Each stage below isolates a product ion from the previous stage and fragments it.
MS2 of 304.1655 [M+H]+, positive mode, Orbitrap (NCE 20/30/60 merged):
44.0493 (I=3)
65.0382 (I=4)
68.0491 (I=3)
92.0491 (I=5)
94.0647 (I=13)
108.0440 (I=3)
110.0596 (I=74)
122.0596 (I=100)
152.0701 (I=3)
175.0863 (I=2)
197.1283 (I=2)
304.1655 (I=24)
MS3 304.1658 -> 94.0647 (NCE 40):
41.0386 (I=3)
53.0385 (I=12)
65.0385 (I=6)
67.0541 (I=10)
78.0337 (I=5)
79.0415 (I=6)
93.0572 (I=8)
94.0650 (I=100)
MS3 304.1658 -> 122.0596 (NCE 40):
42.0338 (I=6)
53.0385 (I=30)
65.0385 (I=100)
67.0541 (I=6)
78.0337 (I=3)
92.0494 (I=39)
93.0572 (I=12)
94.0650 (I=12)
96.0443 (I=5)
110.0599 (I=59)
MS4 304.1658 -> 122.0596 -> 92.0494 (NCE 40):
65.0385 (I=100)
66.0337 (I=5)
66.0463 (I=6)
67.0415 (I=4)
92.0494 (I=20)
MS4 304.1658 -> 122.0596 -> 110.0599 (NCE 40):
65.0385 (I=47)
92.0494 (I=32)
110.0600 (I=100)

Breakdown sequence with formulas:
C16H22N3O3+ -(C10H14N2O3)-> C6H8N+
C16H22N3O3+ -(C9H14N2O2)-> C7H8NO+ -(CH2O)-> C6H6N+
C16H22N3O3+ -(C9H14N2O2)-> C7H8NO+ -(C)-> C6H8NO+
Question: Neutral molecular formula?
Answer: C16H21N3O3
Question: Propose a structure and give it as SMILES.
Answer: COc1ncccc1CN(C)C(=O)CCc1c(C)noc1C
Question: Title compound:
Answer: 3-(3,5-DIMETHYL-1,2-OXAZOL-4-YL)-N-[(2-METHOXYPYRIDIN-3-YL)METHYL]-N-METHYLPROPANAMIDE
